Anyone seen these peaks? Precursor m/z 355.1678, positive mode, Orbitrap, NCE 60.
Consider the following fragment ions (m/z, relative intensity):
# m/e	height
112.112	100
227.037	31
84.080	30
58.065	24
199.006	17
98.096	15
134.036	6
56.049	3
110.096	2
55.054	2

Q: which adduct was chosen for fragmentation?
[M+H]+
Molecular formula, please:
C17H26N2O4S
Major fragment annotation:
227.037 C10H11O4S+; 112.112 C7H14N+; 84.080 C5H10N+
Suggested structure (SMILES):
CCN1CCCC1CNC(=O)c1cc(S(=O)(=O)CC)ccc1OC
Which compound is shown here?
Sultopride
